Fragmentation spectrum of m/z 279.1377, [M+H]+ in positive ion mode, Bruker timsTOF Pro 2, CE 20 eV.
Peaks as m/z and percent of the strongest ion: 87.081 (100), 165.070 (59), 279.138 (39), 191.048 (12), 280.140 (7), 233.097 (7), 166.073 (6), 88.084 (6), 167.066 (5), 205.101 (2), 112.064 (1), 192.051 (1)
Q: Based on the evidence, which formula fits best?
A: C11H22N2O4S
Q: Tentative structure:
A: CCOC(CC)C(=O)N1CCN(S(C)(=O)=O)CC1
